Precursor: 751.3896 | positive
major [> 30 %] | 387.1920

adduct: [2M+Na]+
formula: C20H24N6O
instrument: Bruker timsTOF Pro 2
collision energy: 20/40/60 eV combined
ccs: 293.2
